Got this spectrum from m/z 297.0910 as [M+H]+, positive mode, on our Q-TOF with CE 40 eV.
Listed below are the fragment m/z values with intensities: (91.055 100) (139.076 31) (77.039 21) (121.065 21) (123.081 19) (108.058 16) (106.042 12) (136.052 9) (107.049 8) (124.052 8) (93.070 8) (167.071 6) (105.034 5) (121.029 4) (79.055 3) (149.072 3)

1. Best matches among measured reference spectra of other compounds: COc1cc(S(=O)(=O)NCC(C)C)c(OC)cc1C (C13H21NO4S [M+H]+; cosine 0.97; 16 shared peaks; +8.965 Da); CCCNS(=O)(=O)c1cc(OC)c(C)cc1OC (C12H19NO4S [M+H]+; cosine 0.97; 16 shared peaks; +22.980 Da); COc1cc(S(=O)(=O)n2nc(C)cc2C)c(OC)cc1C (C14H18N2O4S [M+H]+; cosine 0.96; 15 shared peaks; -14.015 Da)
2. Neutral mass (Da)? 296.0831
3. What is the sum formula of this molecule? C13H16N2O4S
4. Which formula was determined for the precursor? C13H17N2O4S+
5. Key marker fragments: 77.039 = phenyl
6. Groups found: methoxy, benzene ring, pyrazole
7. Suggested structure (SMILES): COc1cc(S(=O)(=O)n2ccc(C)n2)c(OC)cc1C
8. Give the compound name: 1-(2,5-dimethoxy-4-methylbenzenesulfonyl)-3-methyl-1H-pyrazole
